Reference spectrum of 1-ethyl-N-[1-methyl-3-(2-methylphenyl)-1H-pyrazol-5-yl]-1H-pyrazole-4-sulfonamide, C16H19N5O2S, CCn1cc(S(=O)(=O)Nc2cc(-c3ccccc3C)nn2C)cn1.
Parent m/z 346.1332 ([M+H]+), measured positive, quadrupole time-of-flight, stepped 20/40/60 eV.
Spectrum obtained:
tall (30-100%): 186.103 [C11H12N3+]	346.134 [C16H20N5O2S+] | medium (5-30%): 118.066	159.092 [C10H11N2+]	115.055	142.066 [C10H8N+] | short (0-5%): 130.066	250.065 [C11H12N3O2S+]	172.088 [C10H10N3+]	116.053
